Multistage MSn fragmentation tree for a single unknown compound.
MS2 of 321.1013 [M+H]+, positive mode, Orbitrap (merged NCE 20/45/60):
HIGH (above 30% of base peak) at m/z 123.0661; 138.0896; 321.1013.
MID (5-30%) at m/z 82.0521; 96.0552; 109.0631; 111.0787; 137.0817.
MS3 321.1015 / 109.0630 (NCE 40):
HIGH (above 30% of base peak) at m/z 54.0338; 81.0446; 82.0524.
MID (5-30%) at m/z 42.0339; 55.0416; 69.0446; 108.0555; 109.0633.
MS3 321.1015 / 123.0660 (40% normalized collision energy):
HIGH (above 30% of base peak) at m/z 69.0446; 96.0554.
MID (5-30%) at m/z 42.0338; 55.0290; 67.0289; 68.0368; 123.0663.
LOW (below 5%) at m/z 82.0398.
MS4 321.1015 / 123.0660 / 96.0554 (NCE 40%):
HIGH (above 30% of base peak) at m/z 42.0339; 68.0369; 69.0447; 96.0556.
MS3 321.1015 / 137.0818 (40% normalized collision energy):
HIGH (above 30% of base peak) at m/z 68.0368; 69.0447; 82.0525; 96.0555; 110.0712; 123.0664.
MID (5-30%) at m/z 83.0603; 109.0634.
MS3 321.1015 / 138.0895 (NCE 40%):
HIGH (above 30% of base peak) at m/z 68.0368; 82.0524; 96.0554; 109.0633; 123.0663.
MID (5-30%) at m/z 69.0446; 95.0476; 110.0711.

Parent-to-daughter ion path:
C14H17N4O3S+, minus C9H10NO3S gives C5H7N3+
C14H17N4O3S+, minus C9H10O3S gives C5H7N4+, minus CHN gives C4H6N3+
C14H17N4O3S+, minus C8H8O3S gives C6H9N4+
C14H17N4O3S+, minus C8H7O3S gives C6H10N4+
Formula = C14H16N4O3S
Smiles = CN(C)c1ncc(NS(=O)(=O)c2ccc3c(c2)CCO3)cn1
